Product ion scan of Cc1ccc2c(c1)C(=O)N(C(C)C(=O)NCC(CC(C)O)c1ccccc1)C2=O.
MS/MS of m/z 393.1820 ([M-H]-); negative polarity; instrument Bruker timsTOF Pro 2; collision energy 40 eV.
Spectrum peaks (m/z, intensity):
strong (>30%): 160.041 [C9H6NO2-] 187.088 [C11H11N2O-] 173.048 [C10H7NO2-]
medium (5-30%): 188.072 [C11H10NO2-]
weak (<5%): 213.065 [C12H9N2O2-] 145.051 172.065 [C10H8N2O-]
